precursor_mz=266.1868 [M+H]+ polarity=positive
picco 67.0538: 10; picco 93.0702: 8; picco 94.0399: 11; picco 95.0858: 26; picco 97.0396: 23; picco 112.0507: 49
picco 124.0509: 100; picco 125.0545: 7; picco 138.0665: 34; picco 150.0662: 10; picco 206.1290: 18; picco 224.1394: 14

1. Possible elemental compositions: C14H23N3O2 (+1.9 ppm), C11H24FN3O3 (-2.4 ppm), C13H28ClNO2 (-5.0 ppm), C9H24ClN7 (+5.1 ppm); 7 CHNOPSFCl formulas within 10 ppm
2. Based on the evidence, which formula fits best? C14H23N3O2
3. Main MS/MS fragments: 138.0665 C6H8N3O+, 124.0509 C5H6N3O+, 95.0858 C7H11+
4. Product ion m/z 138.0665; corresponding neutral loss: C8H16O
5. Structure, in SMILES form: CC(C)Oc1nccnc1N1CCCC(CO)CC1
6. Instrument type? Bruker timsTOF Pro 2
7. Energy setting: 40 eV
8. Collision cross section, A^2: 161.4
